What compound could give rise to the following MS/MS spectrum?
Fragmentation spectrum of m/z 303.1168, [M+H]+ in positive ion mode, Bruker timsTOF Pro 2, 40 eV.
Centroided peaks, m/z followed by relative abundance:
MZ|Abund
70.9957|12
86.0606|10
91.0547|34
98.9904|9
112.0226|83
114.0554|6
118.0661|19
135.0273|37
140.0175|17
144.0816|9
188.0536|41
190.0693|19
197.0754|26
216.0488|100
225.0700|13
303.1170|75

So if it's [M+H]+, the molecule itself is 303.1168 - 1.0073 = 302.1095 Da.
The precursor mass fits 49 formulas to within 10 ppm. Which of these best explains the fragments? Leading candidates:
C7H20FN6O2PS +1.7 ppm, 88%
C16H18N2O2S +2.1 ppm, 100%
C9H15FN8OS +7.2 ppm, 99%
The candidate C16H18N2O2S wins on explained fragment intensity; error +2.1 ppm, RDBE 9.
Main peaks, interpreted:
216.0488 C12H10NOS+, loss of C4H9NO
197.0754 C9H13N2OS+, loss of C7H6O
190.0693 C11H12NS+, loss of C5H7NO2
188.0536 C11H10NS+, loss of C5H9NO2
140.0175 C6H6NOS+, loss of C10H13NO
112.0226 C5H6NS+, loss of C11H13NO2
91.0547 C7H7+, loss of C9H12N2O2S; benzyl/tropylium
Likely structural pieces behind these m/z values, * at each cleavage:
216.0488 *C(=O)c1sc(Cc2ccccc2)nc1C
197.0754 *c1nc(C)c(C(=O)N2CCC(*)C2)s1
190.0693 *c1sc(Cc2ccccc2)nc1C
188.0536 *c1sc(Cc2ccccc2)nc1C
The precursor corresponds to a C16H18N2O2S species with structure Cc1nc(Cc2ccccc2)sc1C(=O)N1CCC(O)C1.
